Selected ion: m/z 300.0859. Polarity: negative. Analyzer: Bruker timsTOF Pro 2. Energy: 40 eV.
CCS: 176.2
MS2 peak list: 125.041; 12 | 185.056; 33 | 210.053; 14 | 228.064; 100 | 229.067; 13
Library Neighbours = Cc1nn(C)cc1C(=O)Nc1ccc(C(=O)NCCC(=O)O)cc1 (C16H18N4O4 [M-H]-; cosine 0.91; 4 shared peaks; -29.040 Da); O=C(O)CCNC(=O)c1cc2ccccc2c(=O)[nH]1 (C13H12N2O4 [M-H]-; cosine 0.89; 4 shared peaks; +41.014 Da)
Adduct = [M-H]-
Formula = C14H14F3NO3
Rdbe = 7
Smiles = O=C(O)CCNC(=O)C1CC1c1cccc(C(F)(F)F)c1
